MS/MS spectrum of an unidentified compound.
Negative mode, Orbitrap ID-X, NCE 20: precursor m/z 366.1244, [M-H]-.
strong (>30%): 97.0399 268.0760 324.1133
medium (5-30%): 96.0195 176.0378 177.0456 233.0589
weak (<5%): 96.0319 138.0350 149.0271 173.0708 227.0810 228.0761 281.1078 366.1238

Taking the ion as [M-H]-, the neutral mass is 366.1244 + 1.0073 = 367.1317 Da.
Got 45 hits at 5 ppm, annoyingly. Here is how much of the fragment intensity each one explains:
C13H15F2N9O2 0.0 ppm, 100%
C15H21N5O4S +0.7 ppm, 100%
C10H16F3N9O3 -3.1 ppm, 100%
C20H18FN3O3 -4.2 ppm, 100%
Fragments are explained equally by C20H18FN3O3 and C13H15F2N9O2; identified formula C20H18FN3O3 (-4.2 ppm, RDBE 13).
Consistent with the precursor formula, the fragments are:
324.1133 C18H15FN3O2-, loss of C2H2O
233.0589 C16H9O2-, loss of C4H8FN3O
227.0810 C13H11N2O2-, loss of C7H6FNO
97.0399 C4H5N2O-, loss of C16H12FNO2
For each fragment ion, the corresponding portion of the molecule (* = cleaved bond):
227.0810 *C(Cc1ccccc1)C(=O)Nc1cc(C)on1
97.0399 *Nc1cc(C)on1
So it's Cc1cc(NC(=O)C(Cc2ccccc2)NC(=O)c2ccc(F)cc2)no1, which fits C20H18FN3O3.
